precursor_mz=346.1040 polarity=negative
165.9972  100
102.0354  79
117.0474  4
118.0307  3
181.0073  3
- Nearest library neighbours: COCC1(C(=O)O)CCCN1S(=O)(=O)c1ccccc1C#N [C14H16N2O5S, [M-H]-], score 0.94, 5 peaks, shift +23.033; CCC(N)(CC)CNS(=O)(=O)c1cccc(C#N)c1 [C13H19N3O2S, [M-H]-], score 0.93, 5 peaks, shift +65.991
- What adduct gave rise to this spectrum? [M-H]-
- Calc. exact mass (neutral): 347.1104
- what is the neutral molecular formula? C17H18FN3O2S
- Molecular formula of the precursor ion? C17H17FN3O2S-
- Peak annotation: 181.0073 C7H5N2O2S-; 165.9972 C7H4NO2S-; 102.0354 C7H4N-
- Which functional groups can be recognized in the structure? tertiary amine, nitrile, sulfonamide, benzene ring, aryl fluoride
- Any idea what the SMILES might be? CN(C)C(CNS(=O)(=O)c1cccc(C#N)c1)c1cccc(F)c1
- Instrument: Bruker timsTOF Pro 2
- CE: 40 eV
- CCS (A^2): 180.8
